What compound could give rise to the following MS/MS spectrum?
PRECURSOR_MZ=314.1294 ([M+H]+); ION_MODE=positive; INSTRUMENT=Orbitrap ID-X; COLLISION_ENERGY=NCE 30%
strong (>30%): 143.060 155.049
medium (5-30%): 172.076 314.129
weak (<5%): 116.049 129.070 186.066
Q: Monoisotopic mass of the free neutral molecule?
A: 313.1215
Q: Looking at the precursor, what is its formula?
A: C20H16N3O+
Q: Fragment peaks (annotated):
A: 186.066 C10H8N3O+; 172.076 C11H10NO+; 155.049 C11H7O+; 143.060 C9H7N2+
Q: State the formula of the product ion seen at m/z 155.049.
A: C11H7O+
Q: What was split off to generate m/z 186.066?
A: C10H8
Q: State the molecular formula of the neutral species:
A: C20H15N3O
Q: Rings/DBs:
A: 15
Q: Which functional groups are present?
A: amide; benzene ring; indole
Q: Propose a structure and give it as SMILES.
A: O=C(NN=Cc1c[nH]c2ccccc12)c1cccc2ccccc12
Q: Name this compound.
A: N'-(1H-indol-3-ylmethylene)-1-naphthohydrazide
